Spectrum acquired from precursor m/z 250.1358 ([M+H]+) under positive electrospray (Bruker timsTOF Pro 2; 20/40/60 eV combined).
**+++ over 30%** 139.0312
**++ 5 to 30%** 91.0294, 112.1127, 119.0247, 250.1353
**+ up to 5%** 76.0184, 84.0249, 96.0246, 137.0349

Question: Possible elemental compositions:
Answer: C10H17F2N3O2 (-1.4 ppm), C13H16FN3O (+3.1 ppm), C11H21FNO2P (-3.5 ppm), C16H15N3 (+7.7 ppm); 9 CHNOPSFCl formulas within 10 ppm
Question: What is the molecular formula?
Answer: C13H16FN3O
Question: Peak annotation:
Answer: 139.0312 C6H4FN2O+; 119.0247 C6H3N2O+; 112.1127 C7H14N+
Question: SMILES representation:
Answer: O=C(Nc1ccc(F)nc1)N1CC(C2CCC2)C1
